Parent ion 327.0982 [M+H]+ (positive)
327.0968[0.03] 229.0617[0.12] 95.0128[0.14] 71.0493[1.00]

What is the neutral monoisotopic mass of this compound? 326.0903. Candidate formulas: C17H14N2O5 (+2.0 ppm), C9H18N4O7S (+4.0 ppm), C10H11FN8O4 (+6.7 ppm); 77 CHNOPSFCl formulas within 10 ppm. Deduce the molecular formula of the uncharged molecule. C17H14N2O5. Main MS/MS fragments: 229.0617 C12H9N2O3+, 95.0128 C5H3O2+, 71.0493 C4H7O+. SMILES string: O=C(Oc1cccc(-c2noc(C3CCCO3)n2)c1)c1ccoc1. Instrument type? Bruker timsTOF Pro 2. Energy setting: 20/40/60 eV combined. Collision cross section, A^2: 179.0.
